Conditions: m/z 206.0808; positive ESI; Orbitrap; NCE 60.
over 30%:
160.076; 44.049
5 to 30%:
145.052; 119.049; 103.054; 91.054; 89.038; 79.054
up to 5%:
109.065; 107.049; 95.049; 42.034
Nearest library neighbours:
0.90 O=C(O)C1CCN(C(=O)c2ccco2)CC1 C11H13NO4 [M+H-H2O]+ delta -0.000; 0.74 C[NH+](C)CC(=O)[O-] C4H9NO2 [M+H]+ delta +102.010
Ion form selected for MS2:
[M+H]+
Formula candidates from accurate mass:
C9H13F2NS (-0.7 ppm), C11H11NO3 (-1.8 ppm), C6H12ClN5O (+2.4 ppm), C5H12N5O2P (+3.2 ppm), C6H11F4NO2 (+4.5 ppm)
Empirical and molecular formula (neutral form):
C11H11NO3
Diagnostic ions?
91.054 = benzyl/tropylium
Annotation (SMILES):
CN1CC(C(=O)O)c2ccccc2C1=O
